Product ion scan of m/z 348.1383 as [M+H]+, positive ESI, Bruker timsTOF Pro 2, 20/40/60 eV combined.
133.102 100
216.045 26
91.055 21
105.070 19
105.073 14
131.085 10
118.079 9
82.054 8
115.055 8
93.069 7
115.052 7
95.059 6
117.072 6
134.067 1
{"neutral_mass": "347.1304", "formula": "C17H21N3O3S", "precursor_ion": "C17H22N3O3S+", "fragments": "133.102 C10H13+; 131.085 C10H11+; 118.079 C9H10+; 115.055 C9H7+; 105.070 C8H9+; 95.059 C5H7N2+; 93.069 C7H9+; 91.055 C7H7+", "diagnostic_ions": "91.055 = benzyl/tropylium", "rdbe": "9", "smiles": "Cc1ccc(C(C)NC(=O)Nc2cc(S(C)(=O)=O)ccn2)cc1C", "name": "1-[1-(3,4-dimethylphenyl)ethyl]-3-(4-methanesulfonylpyridin-2-yl)urea"}
